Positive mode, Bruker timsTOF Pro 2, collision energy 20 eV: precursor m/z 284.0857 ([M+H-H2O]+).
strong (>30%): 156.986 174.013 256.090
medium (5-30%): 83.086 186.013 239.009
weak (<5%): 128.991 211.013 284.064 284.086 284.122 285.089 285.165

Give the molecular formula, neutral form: C14H17ClFNO3. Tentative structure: CCC(CC)(CNC(=O)c1cc(Cl)ccc1F)C(=O)O.
